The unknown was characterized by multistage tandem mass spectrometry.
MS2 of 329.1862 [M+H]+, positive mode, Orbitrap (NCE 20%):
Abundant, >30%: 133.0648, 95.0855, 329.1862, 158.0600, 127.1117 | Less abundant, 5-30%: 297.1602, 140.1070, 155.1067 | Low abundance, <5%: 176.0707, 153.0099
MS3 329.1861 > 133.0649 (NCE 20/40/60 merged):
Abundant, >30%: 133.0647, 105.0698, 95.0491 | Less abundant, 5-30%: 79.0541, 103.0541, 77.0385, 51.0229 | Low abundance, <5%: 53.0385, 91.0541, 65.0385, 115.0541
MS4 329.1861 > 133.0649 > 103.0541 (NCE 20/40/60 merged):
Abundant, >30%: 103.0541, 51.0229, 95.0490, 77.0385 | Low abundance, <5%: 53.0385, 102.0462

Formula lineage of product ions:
C19H25N2O3+ -(C10H16N2O2)-> C9H9O+ -(CH2O)-> C8H7+
- Molecular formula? C19H24N2O3
- Putative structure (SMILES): COCCC1(c2nc(C3CCOc4ccccc43)no2)CCCC1
